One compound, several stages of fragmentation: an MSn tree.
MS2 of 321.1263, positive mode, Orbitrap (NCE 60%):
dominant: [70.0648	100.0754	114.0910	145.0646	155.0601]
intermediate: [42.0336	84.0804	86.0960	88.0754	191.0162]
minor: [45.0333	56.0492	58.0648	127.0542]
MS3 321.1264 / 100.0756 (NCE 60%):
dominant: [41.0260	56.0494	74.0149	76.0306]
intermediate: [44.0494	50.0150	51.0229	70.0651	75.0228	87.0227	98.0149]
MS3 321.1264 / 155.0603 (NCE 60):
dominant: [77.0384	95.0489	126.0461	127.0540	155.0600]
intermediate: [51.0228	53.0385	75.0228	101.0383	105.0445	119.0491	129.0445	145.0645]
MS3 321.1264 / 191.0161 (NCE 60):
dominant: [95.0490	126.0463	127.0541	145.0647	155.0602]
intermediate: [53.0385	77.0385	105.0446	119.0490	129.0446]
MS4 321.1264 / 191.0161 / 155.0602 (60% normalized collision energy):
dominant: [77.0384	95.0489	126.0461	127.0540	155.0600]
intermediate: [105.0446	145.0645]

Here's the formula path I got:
C16H21N2O3S+, minus C11H11NO2S gives C5H10NO+
C16H21N2O3S+, minus C6H14N2O gives C10H7O2S+
{"adduct": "[M+H]+", "formula": "C16H20N2O3S", "smiles": "O=S(=O)(NCCN1CCOCC1)c1ccc2ccccc2c1"}
